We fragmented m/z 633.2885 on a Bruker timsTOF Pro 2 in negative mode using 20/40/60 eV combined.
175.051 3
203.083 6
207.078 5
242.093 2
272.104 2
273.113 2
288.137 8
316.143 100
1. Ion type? [2M-H]-
2. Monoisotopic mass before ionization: 317.1488
3. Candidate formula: C15H19N5O3
4. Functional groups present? amide, methoxy, pyridine, pyrrolidine
5. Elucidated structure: COC1CN(C(=O)c2cc(C)nc(O)c2)CC1c1cn(C)nn1
